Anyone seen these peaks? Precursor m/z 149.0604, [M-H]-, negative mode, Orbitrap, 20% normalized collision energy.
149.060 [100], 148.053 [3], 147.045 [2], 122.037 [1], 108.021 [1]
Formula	C9H10O2
Precursor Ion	C9H9O2-
Rdbe	5
Class	Benzenoids > Phenols > Benzenediols
Np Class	Shikimates and Phenylpropanoids > Phenylpropanoids (C6-C3) > Cinnamic acids and derivatives
Smiles	C=CCc1ccc(O)c(O)c1
Name	4-Allylpyrocatechol
Reported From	Piper betle, Dracaena draco, Dracaena cambodiana and others
